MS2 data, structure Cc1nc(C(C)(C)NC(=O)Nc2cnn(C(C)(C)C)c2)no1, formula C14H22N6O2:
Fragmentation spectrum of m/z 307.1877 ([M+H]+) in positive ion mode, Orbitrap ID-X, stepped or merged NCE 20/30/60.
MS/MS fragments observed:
43.018 7
43.029 10 CH3N2+
57.070 7 C4H9+
58.065 58 C3H8N+
83.060 15 C4H7N2+
84.055 44 C3H6N3+
110.035 40 C4H4N3O+
125.071 37 C6H9N2O+
127.061 8 C4H7N4O+
140.118 13 C7H14N3+
142.097 100 C6H12N3O+
251.125 32 C10H15N6O2+
